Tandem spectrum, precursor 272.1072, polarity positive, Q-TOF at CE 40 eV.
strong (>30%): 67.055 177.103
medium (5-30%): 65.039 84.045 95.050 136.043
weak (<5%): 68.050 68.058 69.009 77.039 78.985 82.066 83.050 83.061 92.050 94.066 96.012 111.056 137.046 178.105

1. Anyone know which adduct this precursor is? [M+H]+
2. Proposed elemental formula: C11H17N3O3S
3. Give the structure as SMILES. CC(C)(NS(C)(=O)=O)c1noc(C2CC=CC2)n1
